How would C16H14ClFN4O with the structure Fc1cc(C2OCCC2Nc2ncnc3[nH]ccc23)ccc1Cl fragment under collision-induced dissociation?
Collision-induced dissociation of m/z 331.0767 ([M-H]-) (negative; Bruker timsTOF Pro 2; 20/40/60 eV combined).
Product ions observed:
strong (>30%): 133.0520 [C6H5N4-] 331.0771 [C16H13ClFN4O-]
medium (5-30%): 91.0310 106.0419 132.0441
weak (<5%): 128.9912 [C6H3ClF-] 131.0368 [C6H3N4-] 171.0676 [C9H7N4-] 301.0666 [C15H11ClFN4-]
CCS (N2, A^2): 178.0
